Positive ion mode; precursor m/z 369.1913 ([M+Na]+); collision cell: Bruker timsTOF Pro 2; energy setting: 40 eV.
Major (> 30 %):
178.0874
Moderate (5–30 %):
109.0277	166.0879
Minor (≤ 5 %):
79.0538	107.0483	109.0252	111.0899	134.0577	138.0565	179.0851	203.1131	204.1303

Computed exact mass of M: 346.2005
Which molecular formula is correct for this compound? C18H26N4O3
Report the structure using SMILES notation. Cc1ccoc1C(=O)N1CCCN(Cc2noc(C(C)(C)C)n2)CC1
So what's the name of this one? 1-[(5-tert-butyl-1,2,4-oxadiazol-3-yl)methyl]-4-(3-methylfuran-2-carbonyl)-1,4-diazepane
